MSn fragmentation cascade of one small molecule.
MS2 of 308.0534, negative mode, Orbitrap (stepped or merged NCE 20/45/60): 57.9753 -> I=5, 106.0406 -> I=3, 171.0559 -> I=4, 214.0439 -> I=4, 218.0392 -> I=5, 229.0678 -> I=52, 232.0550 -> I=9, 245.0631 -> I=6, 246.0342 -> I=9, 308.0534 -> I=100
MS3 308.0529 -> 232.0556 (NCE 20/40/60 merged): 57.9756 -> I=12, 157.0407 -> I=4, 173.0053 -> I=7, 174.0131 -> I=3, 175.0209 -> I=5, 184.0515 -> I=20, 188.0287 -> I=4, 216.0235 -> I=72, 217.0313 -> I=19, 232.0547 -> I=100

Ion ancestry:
C13H14N3O2S2- -(C2H4OS)-> C11H10N3OS-
Identify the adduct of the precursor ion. [M-H]-. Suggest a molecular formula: C13H15N3O2S2. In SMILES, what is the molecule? CSc1ncc(C)c(Nc2ccc(S(C)(=O)=O)cc2)n1. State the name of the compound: N-(4-methanesulfonylphenyl)-5-methyl-2-(methylsulfanyl)pyrimidin-4-amine.
